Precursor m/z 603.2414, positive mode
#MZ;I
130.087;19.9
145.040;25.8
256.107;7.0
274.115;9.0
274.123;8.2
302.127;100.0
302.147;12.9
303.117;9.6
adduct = [2M+H]+
formula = C14H15N5O3
fragments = 130.087 C6H12NO2+
rdbe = 10
name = 1-[4-(1H-1,2,3,4-tetrazol-1-yl)benzoyl]piperidine-3-carboxylic acid
smiles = O=C(O)C1CCCN(C(=O)c2ccc(-n3cnnn3)cc2)C1
instrument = Bruker timsTOF Pro 2
collision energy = 20 eV
ccs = 233.0
